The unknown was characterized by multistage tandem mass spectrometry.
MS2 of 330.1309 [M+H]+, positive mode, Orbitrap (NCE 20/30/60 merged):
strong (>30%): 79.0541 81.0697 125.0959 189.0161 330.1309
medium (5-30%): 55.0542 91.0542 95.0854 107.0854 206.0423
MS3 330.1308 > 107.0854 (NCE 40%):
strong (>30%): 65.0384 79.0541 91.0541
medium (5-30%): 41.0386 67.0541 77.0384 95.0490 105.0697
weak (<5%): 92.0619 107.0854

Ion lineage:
C16H19F3NO3+ -(C8H8F3NO3)-> C8H11+
formula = C16H18F3NO3
smiles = O=C(NC1CCC12CCOCC2)c1cccc(OC(F)(F)F)c1
